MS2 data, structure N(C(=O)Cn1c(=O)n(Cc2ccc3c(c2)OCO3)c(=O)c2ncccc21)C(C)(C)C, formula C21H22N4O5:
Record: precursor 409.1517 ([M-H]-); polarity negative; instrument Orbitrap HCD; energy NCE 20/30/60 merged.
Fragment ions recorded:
41.998: 0.066 CNO-; 119.024: 0.140; 133.040: 0.066; 162.030: 0.282 C7H4N3O2-;
202.025: 0.054 C9H4N3O3-; 268.073: 0.101 C14H10N3O3-; 296.067: 1.000 C15H10N3O4-; 308.091: 0.049;
310.083: 0.383 C16H12N3O4-; 337.071: 0.036; 409.151: 0.307 C21H21N4O5-
